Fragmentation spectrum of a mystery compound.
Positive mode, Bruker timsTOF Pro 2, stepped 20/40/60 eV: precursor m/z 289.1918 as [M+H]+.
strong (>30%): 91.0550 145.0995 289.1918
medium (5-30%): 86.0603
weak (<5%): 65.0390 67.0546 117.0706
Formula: C17H24N2O2
Smiles: CNC(=O)C1CN(CC2(c3ccccc3)CCC2)CCO1
